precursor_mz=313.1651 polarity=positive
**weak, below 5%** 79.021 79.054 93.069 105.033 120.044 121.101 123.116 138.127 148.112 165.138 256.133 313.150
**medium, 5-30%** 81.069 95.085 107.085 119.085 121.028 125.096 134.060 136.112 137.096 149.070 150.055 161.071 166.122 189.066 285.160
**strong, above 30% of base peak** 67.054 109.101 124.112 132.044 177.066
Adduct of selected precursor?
[M+H]+
Candidate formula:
C17H20N4O2
Substructure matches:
amide; benzene ring
Can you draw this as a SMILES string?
c1ccc2nnn(CC(=O)NCCC3=CCCCC3)c(=O)c2c1
Which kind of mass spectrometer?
Orbitrap ID-X
Collision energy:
NCE 20%
